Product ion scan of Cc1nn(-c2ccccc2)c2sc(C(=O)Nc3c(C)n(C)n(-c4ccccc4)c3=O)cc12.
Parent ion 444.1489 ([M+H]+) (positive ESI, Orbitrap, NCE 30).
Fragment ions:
(241.0431) 1000
(426.1385) 102
(230.0930) 29
(227.0639) 23
